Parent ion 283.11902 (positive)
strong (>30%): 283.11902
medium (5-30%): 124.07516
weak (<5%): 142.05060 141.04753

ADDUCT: [M+H]+
FORMULA: C15H14N4O2
SMILES: Cc1cccc(Cn2nc(C)c3c([N+](=O)[O-])cccc32)n1
INSTRUMENT: Orbitrap ID-X
COLLISION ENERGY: NCE 20
